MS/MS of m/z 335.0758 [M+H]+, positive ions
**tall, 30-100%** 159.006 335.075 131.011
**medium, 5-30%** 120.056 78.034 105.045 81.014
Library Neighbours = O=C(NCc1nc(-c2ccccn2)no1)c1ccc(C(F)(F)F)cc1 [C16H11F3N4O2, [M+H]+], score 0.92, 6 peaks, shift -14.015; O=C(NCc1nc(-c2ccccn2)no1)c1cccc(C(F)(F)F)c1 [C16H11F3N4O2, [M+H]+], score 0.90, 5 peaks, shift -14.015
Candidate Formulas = C19H17Cl2F (-1.8 ppm), C15H9F3N4O2 (+2.3 ppm), C9H20ClN2O7P (-3.4 ppm), C17H18O3S2 (-3.6 ppm), C8H14F3N4O5P (+9.4 ppm); 104 CHNOPSFCl formulas within 10 ppm
Formula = C15H9F3N4O2
Smiles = O=C(NCc1nc(-c2ccccn2)no1)c1cc(F)c(F)c(F)c1
Name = 3,4,5-trifluoro-N-{[3-(pyridin-2-yl)-1,2,4-oxadiazol-5-yl]methyl}benzamide
Instrument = Bruker timsTOF Pro 2
Collision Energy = stepped 20/40/60 eV
Ccs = 178.8
